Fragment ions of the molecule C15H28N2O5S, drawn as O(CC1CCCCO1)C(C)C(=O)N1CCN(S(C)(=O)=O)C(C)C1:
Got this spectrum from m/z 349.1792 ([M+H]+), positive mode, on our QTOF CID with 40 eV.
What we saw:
ABUNDANT [above 30% of base peak]: [81.070 [C6H9+]; 99.081 [C6H11O+]; 179.085]
LESS ABUNDANT [5-30%]: [79.054 [C6H7+]; 85.076; 97.076 [C5H9N2+]; 98.084 [C5H10N2+]; 100.100 [C5H12N2+]; 101.108 [C5H13N2+]; 181.082; 205.101 [C8H17N2O2S+]; 233.095 [C9H17N2O3S+]]
